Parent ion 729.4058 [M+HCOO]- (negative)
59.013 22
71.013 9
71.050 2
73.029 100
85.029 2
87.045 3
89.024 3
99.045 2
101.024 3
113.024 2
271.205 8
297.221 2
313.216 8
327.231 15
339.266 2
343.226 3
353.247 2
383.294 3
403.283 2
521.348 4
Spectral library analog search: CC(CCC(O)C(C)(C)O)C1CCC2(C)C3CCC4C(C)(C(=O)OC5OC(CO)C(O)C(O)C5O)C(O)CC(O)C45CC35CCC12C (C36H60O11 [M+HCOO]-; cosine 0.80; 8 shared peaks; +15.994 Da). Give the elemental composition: C36H60O12. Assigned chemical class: Terpene glycosides. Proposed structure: CC(CC(O)C(O)C(C)(C)O)C1CCC2(C)C3CCC4C(C)(C(=O)OC5OC(CO)C(O)C(O)C5O)C(O)CC(O)C45CC35CCC12C. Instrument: Orbitrap ID-X. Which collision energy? NCE 60%.
